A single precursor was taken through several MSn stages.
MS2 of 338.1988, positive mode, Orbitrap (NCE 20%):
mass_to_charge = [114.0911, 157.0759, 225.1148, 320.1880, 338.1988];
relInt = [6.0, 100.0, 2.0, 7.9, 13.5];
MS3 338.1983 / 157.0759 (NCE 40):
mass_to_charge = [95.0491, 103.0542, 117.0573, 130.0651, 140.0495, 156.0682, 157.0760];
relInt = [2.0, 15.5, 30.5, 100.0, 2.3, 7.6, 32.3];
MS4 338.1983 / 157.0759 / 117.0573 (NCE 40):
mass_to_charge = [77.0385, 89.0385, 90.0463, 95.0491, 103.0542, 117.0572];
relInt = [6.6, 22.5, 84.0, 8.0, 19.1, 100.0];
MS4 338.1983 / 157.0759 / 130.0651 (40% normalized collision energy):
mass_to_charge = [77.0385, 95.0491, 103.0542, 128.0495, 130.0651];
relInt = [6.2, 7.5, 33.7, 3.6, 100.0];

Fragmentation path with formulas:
C19H24N5O+, minus C9H15N3O gives C10H9N2+, minus C2H2N gives C8H7N+
C19H24N5O+, minus C9H15N3O gives C10H9N2+, minus CHN gives C9H8N+
How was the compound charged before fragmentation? [M+H]+
Which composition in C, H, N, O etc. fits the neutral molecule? C19H23N5O
Structure, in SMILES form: OC1CC(Cn2cccn2)CC1NCc1ccnn1-c1ccccc1
